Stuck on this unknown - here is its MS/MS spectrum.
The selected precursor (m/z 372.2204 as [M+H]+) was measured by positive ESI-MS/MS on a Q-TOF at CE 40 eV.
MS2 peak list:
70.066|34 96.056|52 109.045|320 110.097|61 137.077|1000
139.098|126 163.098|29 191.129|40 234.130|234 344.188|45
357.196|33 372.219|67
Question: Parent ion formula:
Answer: C20H27FN5O+
Question: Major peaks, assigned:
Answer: 234.130 C14H17FNO+, 137.077 C9H10F+, 109.045 C7H6F+
Question: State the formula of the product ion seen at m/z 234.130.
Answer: C14H17FNO+
Question: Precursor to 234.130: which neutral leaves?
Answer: C6H10N4
Question: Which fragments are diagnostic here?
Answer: 109.045 = fluorobenzyl; 70.066 = pyrrolinium (proline/pyrrolidine immonium)
Question: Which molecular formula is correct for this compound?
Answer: C20H26FN5O
Question: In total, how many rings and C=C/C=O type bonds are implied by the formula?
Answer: 10
Question: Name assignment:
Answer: 1-(3-{[(4-aminopyrimidin-2-yl)methyl](methyl)amino}pyrrolidin-1-yl)-2-(2-fluorophenyl)-2-methylpropan-1-one
Question: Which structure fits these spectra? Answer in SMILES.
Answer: CN(Cc1nccc(N)n1)C1CCN(C(=O)C(C)(C)c2ccccc2F)C1
